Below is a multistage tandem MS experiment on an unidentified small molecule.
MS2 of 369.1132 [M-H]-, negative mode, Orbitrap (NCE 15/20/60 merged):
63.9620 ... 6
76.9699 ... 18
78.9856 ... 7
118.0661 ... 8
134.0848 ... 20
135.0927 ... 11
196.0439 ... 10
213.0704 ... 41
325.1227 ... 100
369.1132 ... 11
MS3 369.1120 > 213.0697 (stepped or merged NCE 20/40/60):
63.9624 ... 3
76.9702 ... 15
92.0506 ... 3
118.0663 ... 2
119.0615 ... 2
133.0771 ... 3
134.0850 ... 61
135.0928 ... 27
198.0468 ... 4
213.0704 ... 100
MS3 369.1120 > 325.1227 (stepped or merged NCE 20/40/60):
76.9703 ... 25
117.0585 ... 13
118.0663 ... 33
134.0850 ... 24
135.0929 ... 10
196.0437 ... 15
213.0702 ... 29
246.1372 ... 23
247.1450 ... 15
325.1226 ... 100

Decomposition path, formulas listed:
C16H21N2O6S- -(C7H8O4)-> C9H13N2O2S-
C16H21N2O6S- -(CO2)-> C15H21N2O4S-
Formula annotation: C16H22N2O6S. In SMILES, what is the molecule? CC(NC(=O)C1(C(=O)O)CCOCC1)c1cccc(NS(C)(=O)=O)c1.
